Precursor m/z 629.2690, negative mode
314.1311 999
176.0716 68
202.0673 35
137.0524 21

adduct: [2M-H]-
neutral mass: 315.1383
formula: C17H18FN3O2
fragments: 314.1311 C17H17FN3O2-; 176.0716 C10H10NO2-
smiles: Cc1ccc(C(=O)N2CCN(c3ccc(F)cn3)CC2)cc1O
instrument: Bruker timsTOF Pro 2
collision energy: 60 eV
ccs: 243.9
